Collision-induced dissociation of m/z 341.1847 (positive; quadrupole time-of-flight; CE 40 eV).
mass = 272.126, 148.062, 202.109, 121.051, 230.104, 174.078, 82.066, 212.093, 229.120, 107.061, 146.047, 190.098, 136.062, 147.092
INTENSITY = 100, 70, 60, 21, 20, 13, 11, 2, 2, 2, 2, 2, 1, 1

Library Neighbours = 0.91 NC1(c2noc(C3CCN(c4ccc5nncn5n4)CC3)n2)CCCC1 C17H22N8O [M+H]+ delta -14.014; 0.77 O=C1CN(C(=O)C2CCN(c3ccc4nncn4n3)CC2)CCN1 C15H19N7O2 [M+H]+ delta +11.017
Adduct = [M+H]+
Formula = C16H20N8O
Fragments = 272.126 C12H14N7O+, 202.109 C10H12N5+, 148.062 C6H6N5+
Smiles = NC1(c2noc(C3CCN(c4ccc5nncn5n4)CC3)n2)CCC1
